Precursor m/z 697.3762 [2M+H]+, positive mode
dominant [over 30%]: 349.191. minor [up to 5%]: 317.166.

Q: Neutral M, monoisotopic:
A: 348.1838
Q: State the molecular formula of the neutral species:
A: C22H24N2O2
Q: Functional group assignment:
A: amide, methoxy, benzene ring, indole, piperidine
Q: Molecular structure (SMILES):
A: COCc1cccc(C(=O)N2CCC(c3cc4ccccc4[nH]3)CC2)c1
Q: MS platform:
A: Bruker timsTOF Pro 2
Q: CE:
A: 20 eV
Q: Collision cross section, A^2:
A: 267.7
